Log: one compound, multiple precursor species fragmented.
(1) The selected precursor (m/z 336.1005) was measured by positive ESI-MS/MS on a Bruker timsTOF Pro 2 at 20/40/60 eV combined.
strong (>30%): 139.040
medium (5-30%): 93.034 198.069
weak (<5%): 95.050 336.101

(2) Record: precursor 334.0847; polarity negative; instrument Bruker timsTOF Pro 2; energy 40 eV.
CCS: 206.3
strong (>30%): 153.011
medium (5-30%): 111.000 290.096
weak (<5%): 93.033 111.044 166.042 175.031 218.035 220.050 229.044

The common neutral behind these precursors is 335.0932 from 336.1005 as [M+H]+; 335.0920 from 334.0847 as [M-H]-.
FORMULA	C17H18ClNO4
FRAGMENTS	from the [M-H]- precursor, 290.096 C16H17ClNO2-, 166.042 C9H9ClN-, 153.011 C8H6ClO-, 111.000 C6H4Cl-, 93.033 C6H5O-
SMILES	c1cc(C(C)N2CCOC(c3ccc(Cl)cc3)C2)oc1C(=O)O
